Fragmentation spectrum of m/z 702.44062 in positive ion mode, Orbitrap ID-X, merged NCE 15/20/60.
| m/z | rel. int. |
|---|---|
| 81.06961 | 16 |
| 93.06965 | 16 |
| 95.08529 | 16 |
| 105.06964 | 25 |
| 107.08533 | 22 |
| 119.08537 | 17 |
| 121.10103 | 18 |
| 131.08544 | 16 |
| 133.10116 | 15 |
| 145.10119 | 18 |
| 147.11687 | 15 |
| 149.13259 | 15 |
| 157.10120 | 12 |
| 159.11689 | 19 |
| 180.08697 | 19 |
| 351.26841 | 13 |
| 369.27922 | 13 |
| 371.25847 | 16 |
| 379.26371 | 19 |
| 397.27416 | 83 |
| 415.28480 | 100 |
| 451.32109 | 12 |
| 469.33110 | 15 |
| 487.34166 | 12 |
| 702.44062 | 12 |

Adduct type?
[M+NH4]+
neutral_monoisotopic_mass:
684.4085
Lost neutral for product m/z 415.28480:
C10H25NO8
Formula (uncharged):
C36H60O12
Structure, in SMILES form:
CC(CC(O)C(O)C(C)(C)O)C1CCC2(C)C3CCC4C(C)(C(=O)OC5OC(CO)C(O)C(O)C5O)C(O)CC(O)C45CC35CCC12C
